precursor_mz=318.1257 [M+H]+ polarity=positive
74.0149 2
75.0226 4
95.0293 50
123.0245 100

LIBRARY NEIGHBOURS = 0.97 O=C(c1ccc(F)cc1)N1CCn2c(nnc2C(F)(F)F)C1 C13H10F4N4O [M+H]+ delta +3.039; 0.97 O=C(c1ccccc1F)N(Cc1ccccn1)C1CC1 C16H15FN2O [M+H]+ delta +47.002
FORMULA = C16H16FN3O3
FRAGMENTS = 123.0245 C7H4FO+, 95.0293 C6H4F+, 75.0226 C6H3+
RDBE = 10
SMILES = Cc1cc(C(=O)N2CCN(C(=O)c3cccc(F)c3)CC2)on1
NAME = 1-(3-fluorobenzoyl)-4-(3-methyl-1,2-oxazole-5-carbonyl)piperazine
INSTRUMENT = Bruker timsTOF Pro 2
COLLISION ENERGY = 40 eV
CCS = 177.8
